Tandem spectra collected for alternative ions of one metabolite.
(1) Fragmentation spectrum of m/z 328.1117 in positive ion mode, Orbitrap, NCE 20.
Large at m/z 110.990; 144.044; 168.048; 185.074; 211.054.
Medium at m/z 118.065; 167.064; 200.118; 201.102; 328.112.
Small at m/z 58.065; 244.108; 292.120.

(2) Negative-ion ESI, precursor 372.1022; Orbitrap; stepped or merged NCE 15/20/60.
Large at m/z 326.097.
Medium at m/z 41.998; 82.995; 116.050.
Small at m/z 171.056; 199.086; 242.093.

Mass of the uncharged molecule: 327.1044 from 328.1117 as [M+H]+; 327.1040 from 372.1022 as [M+HCOO]-.
Formula: C17H17N3O2S
For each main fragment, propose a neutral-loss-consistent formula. from the [M+HCOO]- precursor, 326.097 C17H16N3O2S-, 116.050 C8H6N-, 82.995 C4H3S-, 41.998 CNO-
What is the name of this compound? N-{3-[(thiophen-2-ylcarbonyl)amino]propyl}-1H-indole-2-carboxamide
Enter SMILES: O=C(NCCCNC(=O)c1cccs1)c1cc2ccccc2[nH]1
